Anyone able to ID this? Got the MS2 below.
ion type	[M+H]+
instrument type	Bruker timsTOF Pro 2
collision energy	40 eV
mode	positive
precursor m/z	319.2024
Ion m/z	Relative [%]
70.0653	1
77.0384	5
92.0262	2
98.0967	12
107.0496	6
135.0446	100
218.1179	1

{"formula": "C18H26N2O3", "smiles": "COc1ccc(C(=O)NC2CCN(CC3CCOC3)CC2)cc1"}
